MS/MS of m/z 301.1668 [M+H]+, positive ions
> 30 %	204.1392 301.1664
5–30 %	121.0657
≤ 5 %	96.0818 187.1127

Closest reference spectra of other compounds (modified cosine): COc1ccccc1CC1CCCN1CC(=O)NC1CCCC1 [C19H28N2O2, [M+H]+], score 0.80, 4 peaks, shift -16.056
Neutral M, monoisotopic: 300.1586
Formula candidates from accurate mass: C16H20N4O2 (+3.0 ppm), C12H26ClFN2O3 (-6.9 ppm), C15H24O6 (+7.4 ppm), C9H25FN6S2 (+9.7 ppm); 25 CHNOPSFCl formulas within 10 ppm
Which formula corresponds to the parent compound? C16H20N4O2
Determine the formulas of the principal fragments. 204.1392 C13H18NO+; 121.0657 C8H9O+; 96.0818 C6H10N+
2D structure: COc1ccccc1CC1CCN(C(=O)c2c[nH]nn2)CC1
Which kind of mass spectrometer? Bruker timsTOF Pro 2
Which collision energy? 20 eV
CCS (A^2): 175.3
